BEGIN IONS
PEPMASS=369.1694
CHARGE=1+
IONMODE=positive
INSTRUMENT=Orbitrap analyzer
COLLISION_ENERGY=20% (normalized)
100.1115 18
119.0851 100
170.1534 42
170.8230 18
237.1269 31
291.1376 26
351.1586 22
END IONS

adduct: [M+H-H2O]+
neutral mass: 386.1729
formula: C22H26O6
fragments: 351.1586 C22H23O4+; 291.1376 C20H19O2+; 237.1269 C17H17O+; 119.0851 C9H11+
class: Organoheterocyclic compounds > Isocoumarans
name: Tofogliflozin
smiles: CCc1ccc(Cc2ccc3c(c2)C2(OC3)OC(CO)C(O)C(O)C2O)cc1
